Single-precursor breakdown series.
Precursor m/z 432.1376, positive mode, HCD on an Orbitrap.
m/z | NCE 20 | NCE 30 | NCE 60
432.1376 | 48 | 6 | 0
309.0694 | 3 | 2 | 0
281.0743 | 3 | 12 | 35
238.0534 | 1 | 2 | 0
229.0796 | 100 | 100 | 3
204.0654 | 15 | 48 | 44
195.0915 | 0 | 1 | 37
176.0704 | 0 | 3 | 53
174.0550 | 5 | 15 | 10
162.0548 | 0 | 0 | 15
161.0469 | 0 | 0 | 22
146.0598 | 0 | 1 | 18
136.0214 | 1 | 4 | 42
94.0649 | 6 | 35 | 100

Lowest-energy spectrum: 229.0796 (C13H13N2S+) on top. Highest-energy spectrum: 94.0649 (C6H8N+) on top.
Ion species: [M+H]+
Elemental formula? C24H21N3O3S
Canonical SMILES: COc1ccccc1NC(=O)CC1SC(=Nc2ccccc2)N(c2ccccc2)C1=O
